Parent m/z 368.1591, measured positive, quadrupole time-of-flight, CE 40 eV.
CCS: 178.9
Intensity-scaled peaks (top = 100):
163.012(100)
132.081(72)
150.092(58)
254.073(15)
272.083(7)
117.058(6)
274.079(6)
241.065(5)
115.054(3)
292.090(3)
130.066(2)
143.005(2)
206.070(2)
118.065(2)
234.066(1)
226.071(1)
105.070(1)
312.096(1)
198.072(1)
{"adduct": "[M+H]+", "formula": "C18H20F3N3O2", "fragments": "274.079 C14H10F2N3O+; 272.083 C14H11FN3O2+; 254.073 C11H10F2N3O2+; 163.012 C5H2F3N2O+; 150.092 C9H12NO+; 132.081 C9H10N+; 117.058 C8H7N+", "smiles": "CC(C)(C)n1ncc(C(=O)N2CC(CO)c3ccccc32)c1C(F)(F)F"}
